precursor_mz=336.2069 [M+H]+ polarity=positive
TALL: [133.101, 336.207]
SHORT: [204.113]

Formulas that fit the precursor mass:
C13H26F5N3O (+0.1 ppm), C21H25N3O (-0.4 ppm), C13H27ClFN7 (-1.3 ppm), C16H25F4N3 (+3.5 ppm), C18H26FN3O2 (-3.8 ppm); 9 CHNOPSFCl formulas within 5 ppm
What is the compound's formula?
C21H25N3O
Major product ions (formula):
204.113 C11H14N3O+, 133.101 C10H13+
Tentative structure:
c1(CCNC(C)=O)nc2ccccc2n1Cc1c(C)cc(C)cc1C
Which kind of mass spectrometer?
Orbitrap ID-X
Which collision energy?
20% (normalized)
